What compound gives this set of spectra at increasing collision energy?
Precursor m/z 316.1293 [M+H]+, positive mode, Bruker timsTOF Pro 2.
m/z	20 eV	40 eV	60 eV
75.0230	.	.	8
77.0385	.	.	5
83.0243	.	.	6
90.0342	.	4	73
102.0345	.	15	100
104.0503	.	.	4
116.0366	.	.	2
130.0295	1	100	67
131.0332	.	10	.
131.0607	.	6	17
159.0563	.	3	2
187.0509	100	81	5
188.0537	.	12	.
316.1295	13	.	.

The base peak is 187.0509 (C10H7N2O2+) when the collision energy is low and 102.0345 (C7H4N+) when it is high.
Write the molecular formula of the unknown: C16H17N3O4
Give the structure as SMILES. Cc1noc(-c2ccccc2C(=O)N2CCCC(C(=O)O)C2)n1
